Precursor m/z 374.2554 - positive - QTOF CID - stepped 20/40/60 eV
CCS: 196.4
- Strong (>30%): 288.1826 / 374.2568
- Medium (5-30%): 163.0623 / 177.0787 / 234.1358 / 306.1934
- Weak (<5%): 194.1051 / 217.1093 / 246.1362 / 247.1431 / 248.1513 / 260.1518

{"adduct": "[M+H]+", "formula": "C20H31N5O2", "smiles": "C=CCn1c(C(=O)N2CCCC2)nnc1N1CCC(OC2CCCC2)CC1"}
